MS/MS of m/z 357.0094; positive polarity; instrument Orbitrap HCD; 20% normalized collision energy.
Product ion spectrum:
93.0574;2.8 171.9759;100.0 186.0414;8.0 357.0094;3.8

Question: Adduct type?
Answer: [M+H]+
Question: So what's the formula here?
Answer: C14H9BrN6O
Question: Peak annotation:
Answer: 186.0414 C8H4N5O+; 171.9759 C6H7BrN+
Question: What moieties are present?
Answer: nitrile, urea, benzene ring, aryl bromide
Question: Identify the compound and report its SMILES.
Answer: N#Cc1ccc(NC(=O)Nc2ccccc2Br)c2n[nH]nc12
